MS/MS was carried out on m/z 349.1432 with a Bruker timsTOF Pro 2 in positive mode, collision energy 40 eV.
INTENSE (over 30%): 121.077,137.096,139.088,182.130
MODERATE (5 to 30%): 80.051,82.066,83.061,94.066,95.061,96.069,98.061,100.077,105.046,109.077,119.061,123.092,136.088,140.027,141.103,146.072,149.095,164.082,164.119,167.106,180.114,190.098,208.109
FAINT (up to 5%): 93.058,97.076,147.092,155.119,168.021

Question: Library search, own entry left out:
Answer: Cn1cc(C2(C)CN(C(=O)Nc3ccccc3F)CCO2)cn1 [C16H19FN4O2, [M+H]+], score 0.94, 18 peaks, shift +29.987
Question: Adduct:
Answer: [M+H]+
Question: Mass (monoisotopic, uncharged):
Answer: 348.1353
Question: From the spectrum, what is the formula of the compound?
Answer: C17H21ClN4O2
Question: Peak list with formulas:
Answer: 182.130 C9H16N3O+; 139.088 C7H11N2O+; 121.077 C7H9N2+
Question: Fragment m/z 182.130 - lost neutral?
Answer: C8H6ClNO
Question: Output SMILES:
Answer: Cc1cccc(NC(=O)N2CCOC(C)(c3cnn(C)c3)C2)c1Cl
Question: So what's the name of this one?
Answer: N-(2-chloro-3-methylphenyl)-2-methyl-2-(1-methyl-1H-pyrazol-4-yl)morpholine-4-carboxamide
